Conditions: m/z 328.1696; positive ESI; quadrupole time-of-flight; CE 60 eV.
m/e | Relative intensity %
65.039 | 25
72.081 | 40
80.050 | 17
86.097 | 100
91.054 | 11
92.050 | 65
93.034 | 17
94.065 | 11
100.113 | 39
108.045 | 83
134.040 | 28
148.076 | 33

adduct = [M+H]+
neutral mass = 327.1617
precursor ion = C15H26N3O3S+
fragments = 92.050 C6H6N+, 86.097 C5H12N+, 72.081 C4H10N+
formula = C15H25N3O3S
rdbe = 5
groups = amide, tertiary amine, sulfonamide, benzene ring
smiles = N(C(=O)CC)c1ccc(S(=O)(=O)NCCN(CC)CC)cc1
name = N-(4-{[2-(diethylamino)ethyl]sulfamoyl}phenyl)propanamide
